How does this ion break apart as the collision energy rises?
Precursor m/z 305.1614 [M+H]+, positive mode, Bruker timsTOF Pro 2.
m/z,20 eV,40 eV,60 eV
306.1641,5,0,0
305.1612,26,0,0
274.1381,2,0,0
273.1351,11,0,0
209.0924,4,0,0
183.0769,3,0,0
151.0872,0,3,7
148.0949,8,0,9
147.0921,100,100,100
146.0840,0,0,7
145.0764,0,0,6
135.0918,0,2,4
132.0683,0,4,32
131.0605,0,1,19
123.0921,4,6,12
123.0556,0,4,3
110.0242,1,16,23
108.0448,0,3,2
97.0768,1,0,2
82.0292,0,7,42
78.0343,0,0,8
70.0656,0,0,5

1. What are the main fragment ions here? 273.1351 C14H17N4O2+; 147.0921 C9H11N2+; 132.0683 C8H8N2+; 131.0605 C8H7N2+; 123.0921 C7H11N2+; 110.0242 C5H4NO2+; 82.0292 C4H4NO+
2. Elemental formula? C15H20N4O3
3. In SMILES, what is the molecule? COC1CC(c2nc(C)c(C)[nH]2)N(C(=O)c2ocnc2C)C1
